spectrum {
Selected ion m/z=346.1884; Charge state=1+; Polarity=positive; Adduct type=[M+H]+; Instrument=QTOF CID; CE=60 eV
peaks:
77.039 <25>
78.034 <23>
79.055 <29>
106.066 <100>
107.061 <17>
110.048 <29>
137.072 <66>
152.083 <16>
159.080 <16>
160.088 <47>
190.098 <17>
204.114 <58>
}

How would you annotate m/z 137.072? C7H9N2O+
If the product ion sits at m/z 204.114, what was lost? C6H10N2O2
Formula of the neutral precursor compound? C17H23N5O3
Substructures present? alcohol; methoxy; aniline nitrogen; pyridine
Translate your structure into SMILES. COc1cccnc1NCC1CC(c2nnc3n2CCOC3)CC1O
